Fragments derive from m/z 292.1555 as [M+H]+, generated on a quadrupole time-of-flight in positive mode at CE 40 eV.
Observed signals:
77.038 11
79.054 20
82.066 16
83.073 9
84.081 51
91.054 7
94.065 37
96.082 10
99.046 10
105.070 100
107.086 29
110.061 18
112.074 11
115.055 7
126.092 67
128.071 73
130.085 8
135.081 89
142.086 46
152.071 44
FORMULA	C16H21NO4
SMILES	Cc1ccc(OCC(=O)N2CCCC(C(=O)O)C2)cc1C
NAME	1-[2-(3,4-dimethylphenoxy)acetyl]piperidine-3-carboxylic acid
